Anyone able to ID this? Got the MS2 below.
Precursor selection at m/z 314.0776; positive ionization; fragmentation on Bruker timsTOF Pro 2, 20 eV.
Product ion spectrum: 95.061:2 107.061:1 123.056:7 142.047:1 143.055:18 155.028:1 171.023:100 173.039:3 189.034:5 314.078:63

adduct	[M+H]+
formula	C13H13F2N3O2S
smiles	C1Cc2ncc(S(=O)(=O)N(C)c3cc(F)ccc3F)n2C1
